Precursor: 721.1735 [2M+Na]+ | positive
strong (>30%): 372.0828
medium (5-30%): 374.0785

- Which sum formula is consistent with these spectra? C16H19N3O2S2
- MS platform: Bruker timsTOF Pro 2
- Which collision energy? 40 eV
- Collision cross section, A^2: 259.0
